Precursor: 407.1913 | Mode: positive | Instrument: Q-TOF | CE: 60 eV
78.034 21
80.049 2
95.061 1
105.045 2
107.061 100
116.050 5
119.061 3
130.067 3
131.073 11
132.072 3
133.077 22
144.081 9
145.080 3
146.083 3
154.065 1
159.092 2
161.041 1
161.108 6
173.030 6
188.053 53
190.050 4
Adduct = [M+H]+
Formula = C23H26N4OS
Fragments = 188.053 C11H10NS+; 133.077 C8H9N2+; 107.061 C6H7N2+
Smiles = Cc1ccc(-c2ncc(C(=O)N(C)C3CCN(c4ccccn4)CC3)s2)c(C)c1
Name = 2-(2,4-dimethylphenyl)-N-methyl-N-[1-(pyridin-2-yl)piperidin-4-yl]-1,3-thiazole-5-carboxamide
